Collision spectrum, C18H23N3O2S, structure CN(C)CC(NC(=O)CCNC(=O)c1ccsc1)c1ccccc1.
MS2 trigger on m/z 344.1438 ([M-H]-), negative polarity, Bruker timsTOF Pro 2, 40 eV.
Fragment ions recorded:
#  ProductMz  Relative intensity [%]
1  77.041  4
2  91.055  4
3  118.067  4
4  119.050  3
5  126.002  37
6  160.077  100
7  172.074  3
8  217.131  7
9  286.082  5
10  344.145  3
Ion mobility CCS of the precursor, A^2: 184.1
